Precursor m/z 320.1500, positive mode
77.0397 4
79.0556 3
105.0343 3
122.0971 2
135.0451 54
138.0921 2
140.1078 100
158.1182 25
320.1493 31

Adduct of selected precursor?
[M+H]+
Which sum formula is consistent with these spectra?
C17H21NO5
Please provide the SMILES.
O=C(O)CCC1CCCCN1C(=O)Cc1ccc2c(c1)OCO2
Instrument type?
Bruker timsTOF Pro 2
CE:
stepped 20/40/60 eV
Collision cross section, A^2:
173.4
